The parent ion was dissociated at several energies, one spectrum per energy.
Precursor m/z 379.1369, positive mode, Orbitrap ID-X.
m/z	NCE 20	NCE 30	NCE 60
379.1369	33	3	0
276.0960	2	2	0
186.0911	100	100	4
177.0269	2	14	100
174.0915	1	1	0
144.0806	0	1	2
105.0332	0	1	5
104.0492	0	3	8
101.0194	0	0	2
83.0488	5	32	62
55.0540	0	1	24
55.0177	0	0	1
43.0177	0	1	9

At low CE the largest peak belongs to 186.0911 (C12H12NO+); by high CE, 177.0269 (C6H4F3N2O+) is largest.
Adduct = [M+H]+
Fragments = 186.0911 C12H12NO+; 177.0269 C6H4F3N2O+
Formula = C18H17F3N4O2
Smiles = Cc1oc(-c2ccccc2)nc1CCNC(=O)c1cn(C)nc1C(F)(F)F
